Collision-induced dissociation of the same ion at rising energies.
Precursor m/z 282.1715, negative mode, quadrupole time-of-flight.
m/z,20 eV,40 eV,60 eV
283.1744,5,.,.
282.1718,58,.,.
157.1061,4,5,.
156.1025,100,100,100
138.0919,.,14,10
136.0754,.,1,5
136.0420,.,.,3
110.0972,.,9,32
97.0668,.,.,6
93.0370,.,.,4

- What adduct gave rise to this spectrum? [M-H]-
- What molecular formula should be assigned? C15H25NO4
- Chemical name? 3-{1-[2-(oxan-2-yl)acetyl]piperidin-2-yl}propanoic acid
- Tentative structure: O=C(O)CCC1CCCCN1C(=O)CC1CCCCO1
